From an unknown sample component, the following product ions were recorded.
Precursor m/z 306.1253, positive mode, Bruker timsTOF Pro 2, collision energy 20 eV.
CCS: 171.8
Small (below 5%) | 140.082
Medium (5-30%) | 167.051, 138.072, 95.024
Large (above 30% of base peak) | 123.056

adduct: [M+H]+
neutral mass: 305.1176
precursor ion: C15H17FN3O3+
formula: C15H16FN3O3
groups: carboxylic acid; amide; benzene ring; pyrazole; aryl fluoride
smiles: CCn1cc(C(=O)NC(C(=O)O)c2ccc(F)c(C)c2)cn1
